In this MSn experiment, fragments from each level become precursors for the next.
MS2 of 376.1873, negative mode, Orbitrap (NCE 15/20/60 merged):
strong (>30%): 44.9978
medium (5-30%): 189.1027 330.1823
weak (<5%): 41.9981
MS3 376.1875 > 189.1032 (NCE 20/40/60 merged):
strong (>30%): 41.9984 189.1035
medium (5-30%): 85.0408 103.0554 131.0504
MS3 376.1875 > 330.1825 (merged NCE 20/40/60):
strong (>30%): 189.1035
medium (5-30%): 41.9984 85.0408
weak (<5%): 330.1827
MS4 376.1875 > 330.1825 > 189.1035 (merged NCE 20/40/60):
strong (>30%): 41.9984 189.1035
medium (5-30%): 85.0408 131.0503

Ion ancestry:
C19H26N3O5- -(C8H13NO4)-> C11H13N2O-
C19H26N3O5- -(CH2O2)-> C18H24N3O3- -(C7H11NO2)-> C11H13N2O-
Anyone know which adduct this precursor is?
[M+HCOO]-
Formula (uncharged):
C18H25N3O3
What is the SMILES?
O=C1CC(c2ccccc2)N(C(=O)NC2CCC(O)CC2)CCN1
